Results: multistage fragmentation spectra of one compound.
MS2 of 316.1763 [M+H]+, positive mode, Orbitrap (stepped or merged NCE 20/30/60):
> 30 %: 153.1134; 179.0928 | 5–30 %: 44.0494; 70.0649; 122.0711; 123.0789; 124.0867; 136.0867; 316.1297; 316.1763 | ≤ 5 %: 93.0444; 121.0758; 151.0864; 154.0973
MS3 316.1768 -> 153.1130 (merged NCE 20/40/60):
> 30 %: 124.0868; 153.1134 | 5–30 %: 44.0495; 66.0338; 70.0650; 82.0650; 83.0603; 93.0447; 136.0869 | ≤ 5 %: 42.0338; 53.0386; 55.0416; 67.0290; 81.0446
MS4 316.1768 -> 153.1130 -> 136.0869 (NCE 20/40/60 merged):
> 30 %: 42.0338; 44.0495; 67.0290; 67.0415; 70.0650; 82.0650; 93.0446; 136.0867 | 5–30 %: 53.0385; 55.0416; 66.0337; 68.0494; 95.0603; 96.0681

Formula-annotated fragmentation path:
C16H22N5O2+ -(C9H9NO2)-> C7H13N4+ -(H3N)-> C7H10N3+
1. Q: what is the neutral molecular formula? C16H21N5O2
2. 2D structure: COc1ccc(NC(=O)NCc2nccc(N(C)C)n2)c(C)c1
